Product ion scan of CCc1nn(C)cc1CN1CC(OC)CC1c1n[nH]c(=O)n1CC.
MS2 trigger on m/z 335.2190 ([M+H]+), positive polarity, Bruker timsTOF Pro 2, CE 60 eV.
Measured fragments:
80.050 : 3 C5H6N+
82.065 : 6 C5H8N+
95.061 : 14 C5H7N2+
96.081 : 2 C6H10N+
97.077 : 3 C5H9N2+
108.069 : 5 C6H8N2+
123.092 : 100 C7H11N2+
Collision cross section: 180.8
